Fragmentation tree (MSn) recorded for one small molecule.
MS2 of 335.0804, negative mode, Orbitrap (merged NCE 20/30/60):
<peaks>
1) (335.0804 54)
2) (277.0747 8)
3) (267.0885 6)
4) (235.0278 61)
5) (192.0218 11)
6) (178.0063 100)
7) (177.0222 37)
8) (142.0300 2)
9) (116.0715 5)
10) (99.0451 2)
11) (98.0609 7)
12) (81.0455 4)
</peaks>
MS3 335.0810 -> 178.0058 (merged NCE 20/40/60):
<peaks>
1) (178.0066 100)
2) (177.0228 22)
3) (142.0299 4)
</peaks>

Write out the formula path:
C16H16ClN2O4- -(C7H11NO3)-> C9H5ClNO-
- Which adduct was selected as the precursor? [M-H]-
- Formula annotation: C16H17ClN2O4
- Give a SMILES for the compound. O=C(O)CCCCNC(=O)COc1ccc(Cl)c2cccnc12
